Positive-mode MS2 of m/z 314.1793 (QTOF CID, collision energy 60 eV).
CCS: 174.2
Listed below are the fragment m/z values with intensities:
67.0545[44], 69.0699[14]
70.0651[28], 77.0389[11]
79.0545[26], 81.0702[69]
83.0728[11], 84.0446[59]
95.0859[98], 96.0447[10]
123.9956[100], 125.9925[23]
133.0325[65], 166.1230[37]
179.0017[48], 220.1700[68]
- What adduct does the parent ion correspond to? [M+H]+
- Theoretical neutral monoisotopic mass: 313.1712
- Which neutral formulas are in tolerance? C16H25ClFN3 (-0.3 ppm), C13H28FNO4S (-0.9 ppm), C16H27NO3S (+2.7 ppm), C10H28N5O2PS (+6.0 ppm); 21 CHNOPSFCl formulas within 10 ppm
- Molecular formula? C16H27NO3S
- Output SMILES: O=C(CC1CCS(=O)(=O)C1)N1CCCC1C1CCCCC1
